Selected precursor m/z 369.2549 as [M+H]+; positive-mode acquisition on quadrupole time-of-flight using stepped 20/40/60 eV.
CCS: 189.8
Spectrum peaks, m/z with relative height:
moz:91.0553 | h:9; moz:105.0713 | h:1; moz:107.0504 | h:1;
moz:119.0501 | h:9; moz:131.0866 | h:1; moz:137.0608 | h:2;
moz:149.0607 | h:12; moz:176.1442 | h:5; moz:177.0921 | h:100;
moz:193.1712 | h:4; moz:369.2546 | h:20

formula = C23H32N2O2
groups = secondary amine; tertiary amine; benzene ring
smiles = CC(NCc1ccccc1CN(C)C(C)C)c1ccc2c(c1)OCCCO2
name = [1-(3,4-dihydro-2H-1,5-benzodioxepin-7-yl)ethyl][(2-{[methyl(propan-2-yl)amino]methyl}phenyl)methyl]amine
